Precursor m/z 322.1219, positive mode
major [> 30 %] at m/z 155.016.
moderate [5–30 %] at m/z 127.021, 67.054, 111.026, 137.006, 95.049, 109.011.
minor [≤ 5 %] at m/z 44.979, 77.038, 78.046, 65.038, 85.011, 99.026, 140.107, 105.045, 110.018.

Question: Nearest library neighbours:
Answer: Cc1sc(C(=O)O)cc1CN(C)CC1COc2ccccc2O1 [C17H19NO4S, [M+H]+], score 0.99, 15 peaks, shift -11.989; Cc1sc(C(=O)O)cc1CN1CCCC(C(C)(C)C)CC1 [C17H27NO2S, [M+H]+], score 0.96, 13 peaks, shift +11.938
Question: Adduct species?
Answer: [M+H]+
Question: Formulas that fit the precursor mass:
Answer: C15H19N3O3S (-0.3 ppm), C13H21F2N3S2 (+0.4 ppm), C15H16F5NO (-1.8 ppm); 26 CHNOPSFCl formulas within 5 ppm
Question: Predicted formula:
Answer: C15H19N3O3S
Question: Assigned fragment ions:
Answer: 155.016 C7H7O2S+, 137.006 C7H5OS+, 127.021 C6H7OS+, 111.026 C6H7S+, 109.011 C6H5S+, 78.046 C6H6+, 77.038 C6H5+, 67.054 C5H7+
Question: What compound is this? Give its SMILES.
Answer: C1CCN(Cc2cc(C(=O)O)sc2C)CC1c1nc(C)no1
Question: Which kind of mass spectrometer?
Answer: Orbitrap ID-X
Question: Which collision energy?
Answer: NCE 60
